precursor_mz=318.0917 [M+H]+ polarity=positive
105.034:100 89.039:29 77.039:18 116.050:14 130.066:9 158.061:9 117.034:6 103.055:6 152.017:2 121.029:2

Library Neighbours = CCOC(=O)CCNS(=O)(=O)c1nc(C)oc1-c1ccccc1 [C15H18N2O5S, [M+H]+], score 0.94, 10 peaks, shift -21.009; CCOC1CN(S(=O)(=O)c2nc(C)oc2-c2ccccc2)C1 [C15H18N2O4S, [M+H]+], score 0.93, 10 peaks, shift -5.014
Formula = C15H15N3O3S
Name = N-(cyanomethyl)-N-cyclopropyl-2-methyl-5-phenyl-1,3-oxazole-4-sulfonamide
Smiles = C1(N(CC#N)S(=O)(=O)c2nc(C)oc2-c2ccccc2)CC1
Instrument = Bruker timsTOF Pro 2
Collision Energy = 40 eV
Ccs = 163.9
